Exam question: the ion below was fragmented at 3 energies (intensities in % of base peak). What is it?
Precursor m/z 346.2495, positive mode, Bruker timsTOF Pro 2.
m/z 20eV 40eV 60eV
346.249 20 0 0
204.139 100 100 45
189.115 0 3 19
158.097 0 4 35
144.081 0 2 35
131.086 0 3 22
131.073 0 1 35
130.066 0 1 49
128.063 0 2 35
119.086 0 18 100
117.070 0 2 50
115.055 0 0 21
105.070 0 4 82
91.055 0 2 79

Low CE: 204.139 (C13H18NO+) most intense. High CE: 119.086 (C9H11+) most intense.
Which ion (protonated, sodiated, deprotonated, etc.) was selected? [M+H]+
What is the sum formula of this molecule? C20H31N3O2
SMILES: C1CN(CC(NCC(=O)NC2CCCC2)c2ccc(C)cc2)CCO1
